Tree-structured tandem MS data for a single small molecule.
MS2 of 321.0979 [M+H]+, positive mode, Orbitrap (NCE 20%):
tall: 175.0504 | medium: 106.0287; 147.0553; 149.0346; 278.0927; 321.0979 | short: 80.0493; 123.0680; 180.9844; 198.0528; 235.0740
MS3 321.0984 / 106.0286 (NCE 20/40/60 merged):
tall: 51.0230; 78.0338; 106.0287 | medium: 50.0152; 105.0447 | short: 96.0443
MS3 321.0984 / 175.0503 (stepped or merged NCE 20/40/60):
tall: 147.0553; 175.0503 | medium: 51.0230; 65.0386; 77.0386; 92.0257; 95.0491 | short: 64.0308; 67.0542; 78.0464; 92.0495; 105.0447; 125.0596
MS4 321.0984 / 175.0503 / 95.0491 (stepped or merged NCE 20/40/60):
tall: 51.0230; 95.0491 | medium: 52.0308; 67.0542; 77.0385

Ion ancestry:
C17H13N4O3+, minus C8H6N2O gives C9H7N2O2+, minus C3N2O gives C6H7O+
1. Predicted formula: C17H12N4O3
2. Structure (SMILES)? COc1ccc(-c2noc(-c3cc(-c4cccnc4)on3)n2)cc1
